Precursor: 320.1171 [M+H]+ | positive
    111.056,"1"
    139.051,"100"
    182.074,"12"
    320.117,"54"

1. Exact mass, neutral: 319.1088
2. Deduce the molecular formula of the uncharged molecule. C16H18ClN3O2
3. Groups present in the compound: amide, benzene ring, aryl chloride
4. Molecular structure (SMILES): Cc1noc(CCC(=O)N2CC(C)(C)c3c(Cl)cccc32)n1
5. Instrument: Bruker timsTOF Pro 2
6. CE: 20 eV
7. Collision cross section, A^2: 174.9
